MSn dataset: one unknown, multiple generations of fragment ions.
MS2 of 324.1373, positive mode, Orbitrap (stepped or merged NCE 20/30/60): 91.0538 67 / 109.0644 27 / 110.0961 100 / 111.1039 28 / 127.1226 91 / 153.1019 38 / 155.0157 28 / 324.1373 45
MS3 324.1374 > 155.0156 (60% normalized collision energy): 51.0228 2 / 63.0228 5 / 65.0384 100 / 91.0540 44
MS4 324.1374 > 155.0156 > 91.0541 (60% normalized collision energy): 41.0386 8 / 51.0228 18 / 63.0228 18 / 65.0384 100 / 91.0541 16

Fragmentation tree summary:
C15H22N3O3S+ -(C8H15N3O)-> C7H7O2S+ -(O2S)-> C7H7+
adduct: [M+H]+
formula: C15H21N3O3S
class: Benzene and substituted derivatives / Benzenesulfonamides
smiles: Cc1ccc(S(=O)(=O)NC(=O)NN2CC3CCCC3C2)cc1
name: gliclazide
